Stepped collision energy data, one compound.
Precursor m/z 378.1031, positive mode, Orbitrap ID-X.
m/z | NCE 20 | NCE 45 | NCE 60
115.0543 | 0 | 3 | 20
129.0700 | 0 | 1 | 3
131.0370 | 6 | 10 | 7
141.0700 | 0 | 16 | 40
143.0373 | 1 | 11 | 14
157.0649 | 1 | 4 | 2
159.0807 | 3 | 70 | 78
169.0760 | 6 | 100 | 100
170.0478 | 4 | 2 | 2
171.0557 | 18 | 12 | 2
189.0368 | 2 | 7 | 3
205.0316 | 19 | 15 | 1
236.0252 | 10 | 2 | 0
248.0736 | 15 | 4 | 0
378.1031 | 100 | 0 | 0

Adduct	[M+H]+
Formula	C18H20ClN3O2S
Smiles	Cc1ccc2cc(S(=O)(=O)NCCn3nc(C)c(Cl)c3C)ccc2c1
